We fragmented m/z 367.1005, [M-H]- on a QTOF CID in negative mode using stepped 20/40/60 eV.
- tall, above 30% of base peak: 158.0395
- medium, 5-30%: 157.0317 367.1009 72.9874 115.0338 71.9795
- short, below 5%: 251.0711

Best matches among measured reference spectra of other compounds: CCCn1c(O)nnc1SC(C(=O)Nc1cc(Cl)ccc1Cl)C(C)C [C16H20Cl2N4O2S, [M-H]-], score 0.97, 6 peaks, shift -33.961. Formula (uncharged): C16H21ClN4O2S. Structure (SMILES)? CCCn1c(O)nnc1SC(C(=O)Nc1ccccc1Cl)C(C)C.
